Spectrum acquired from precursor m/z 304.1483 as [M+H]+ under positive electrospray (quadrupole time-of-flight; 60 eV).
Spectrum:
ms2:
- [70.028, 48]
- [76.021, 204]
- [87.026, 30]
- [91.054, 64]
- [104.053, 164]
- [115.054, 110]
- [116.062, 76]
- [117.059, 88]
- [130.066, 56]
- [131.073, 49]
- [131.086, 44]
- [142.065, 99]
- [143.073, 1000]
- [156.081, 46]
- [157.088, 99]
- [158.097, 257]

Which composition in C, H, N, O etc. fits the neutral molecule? C16H21N3OS. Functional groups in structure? urea, thioether, benzene ring, indole. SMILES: Cc1cccc2[nH]cc(CCNC(=O)N3CCSCC3)c12.
